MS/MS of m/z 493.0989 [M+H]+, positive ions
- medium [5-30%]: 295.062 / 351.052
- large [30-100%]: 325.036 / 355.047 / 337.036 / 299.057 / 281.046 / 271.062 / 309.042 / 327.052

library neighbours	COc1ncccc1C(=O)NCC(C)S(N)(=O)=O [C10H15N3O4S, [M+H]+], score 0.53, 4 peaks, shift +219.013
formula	C22H20O13
fragments	355.047 C18H11O8+, 337.036 C18H9O7+, 327.052 C17H11O7+, 325.036 C17H9O7+, 309.042 C17H9O6+, 299.057 C16H11O6+, 281.046 C16H9O5+, 271.062 C15H11O5+
class	Benzenoids > Anthracenes
smiles	Cc1c(C(=O)O)c(O)cc2c1C(=O)c1c(O)c(C3OC(CO)C(O)C(O)C3O)c(O)c(O)c1C2=O
name	Carminic acid
instrument	Orbitrap ID-X
collision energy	NCE 60
